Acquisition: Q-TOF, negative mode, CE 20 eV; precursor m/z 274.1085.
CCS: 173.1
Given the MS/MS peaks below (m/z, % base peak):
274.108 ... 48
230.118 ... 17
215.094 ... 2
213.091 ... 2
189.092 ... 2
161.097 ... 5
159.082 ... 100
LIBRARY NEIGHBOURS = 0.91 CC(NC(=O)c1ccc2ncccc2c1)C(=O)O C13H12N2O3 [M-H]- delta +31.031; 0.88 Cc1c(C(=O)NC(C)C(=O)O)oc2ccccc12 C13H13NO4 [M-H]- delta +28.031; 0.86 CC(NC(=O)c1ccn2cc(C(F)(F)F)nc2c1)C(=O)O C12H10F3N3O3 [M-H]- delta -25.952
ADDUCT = [M-H]-
NEUTRAL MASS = 275.1158
CANDIDATE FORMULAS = C15H17NO4 (+0.1 ppm), C13H22FNS2 (-7.2 ppm), C11H13N7O2 (+9.8 ppm); 19 CHNOPSFCl formulas within 10 ppm
FORMULA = C15H17NO4
FRAGMENTS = 230.118 C14H16NO2-; 161.097 C11H13O-; 159.082 C11H11O-
NEUTRAL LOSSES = CO2 (carbon dioxide) to 230.118
SMILES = Cc1ccc(C)c2c(C)c(C(=O)NC(C)C(=O)O)oc12
